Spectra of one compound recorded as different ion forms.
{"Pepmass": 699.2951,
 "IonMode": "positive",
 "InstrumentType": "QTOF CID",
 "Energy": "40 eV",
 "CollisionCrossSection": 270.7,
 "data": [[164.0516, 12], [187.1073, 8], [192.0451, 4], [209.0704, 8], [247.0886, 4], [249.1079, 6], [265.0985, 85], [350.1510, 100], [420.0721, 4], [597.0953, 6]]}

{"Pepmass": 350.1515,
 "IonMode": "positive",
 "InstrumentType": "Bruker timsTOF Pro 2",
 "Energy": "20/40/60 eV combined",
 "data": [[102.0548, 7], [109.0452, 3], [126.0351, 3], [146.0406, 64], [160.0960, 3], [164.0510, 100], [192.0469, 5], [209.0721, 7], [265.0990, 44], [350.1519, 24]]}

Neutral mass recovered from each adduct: 349.1439 from 699.2951 as [2M+H]+, 349.1442 from 350.1515 as [M+H]+.
formula	C17H20FN3O4
fragments	from the [2M+H]+ precursor, 350.1510 C17H21FN3O4+, 265.0985 C13H14FN2O3+, 209.0704 C13H9N2O+, 192.0451 C10H7FNO2+, 187.1073 C8H15N2O3+
smiles	CC(C)NC(=O)OC1CN(C(=O)C2CC(=O)Nc3cc(F)ccc32)C1
